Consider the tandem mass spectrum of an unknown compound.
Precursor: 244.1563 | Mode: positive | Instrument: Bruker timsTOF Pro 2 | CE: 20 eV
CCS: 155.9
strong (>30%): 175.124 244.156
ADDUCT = [M+H]+
FORMULA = C13H17N5
SMILES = c1cc(CN2CCCCC2c2nc[nH]n2)ccn1
